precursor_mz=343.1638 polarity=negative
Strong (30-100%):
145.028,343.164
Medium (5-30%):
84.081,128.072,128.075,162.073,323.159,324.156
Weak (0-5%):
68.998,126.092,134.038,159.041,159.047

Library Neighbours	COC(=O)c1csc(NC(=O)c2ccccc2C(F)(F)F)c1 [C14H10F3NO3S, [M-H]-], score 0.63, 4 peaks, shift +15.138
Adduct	[M-H]-
Formula	C17H23F3N2O2
Fragments	323.159 C17H21F2N2O2-, 159.041 C8H6F3-, 145.028 C7H4F3-, 128.072 C6H10NO2-, 84.081 C5H10N-
Rdbe	6
Smiles	O=C(O)CCCN1CCCN(Cc2ccc(C(F)(F)F)cc2)CC1
Name	4-(4-{[4-(trifluoromethyl)phenyl]methyl}-1,4-diazepan-1-yl)butanoic acid
Instrument	Bruker timsTOF Pro 2
Collision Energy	40 eV
Ccs	179.9
